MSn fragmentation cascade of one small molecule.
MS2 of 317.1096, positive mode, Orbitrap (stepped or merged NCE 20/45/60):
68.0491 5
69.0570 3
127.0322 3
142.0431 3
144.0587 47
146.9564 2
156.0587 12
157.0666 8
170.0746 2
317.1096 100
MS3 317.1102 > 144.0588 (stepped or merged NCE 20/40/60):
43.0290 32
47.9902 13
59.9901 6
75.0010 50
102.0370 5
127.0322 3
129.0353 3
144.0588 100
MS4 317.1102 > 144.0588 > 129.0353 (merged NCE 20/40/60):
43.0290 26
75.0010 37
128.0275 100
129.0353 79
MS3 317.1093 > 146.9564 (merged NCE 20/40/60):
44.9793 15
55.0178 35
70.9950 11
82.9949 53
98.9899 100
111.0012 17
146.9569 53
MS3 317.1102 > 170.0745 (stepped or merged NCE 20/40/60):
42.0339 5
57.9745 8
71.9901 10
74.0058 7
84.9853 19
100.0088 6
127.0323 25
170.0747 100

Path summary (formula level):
C12H21N4O2S2+ -(C7H11NO2S)-> C5H10N3S+ -(CH3)-> C4H7N3S+
C12H21N4O2S2+ -(C5H9NO2S)-> C7H12N3S+
adduct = [M+H]+
formula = C12H20N4O2S2
smiles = CC(C)c1nnc(N2CCN(S(=O)(=O)C3CC3)CC2)s1
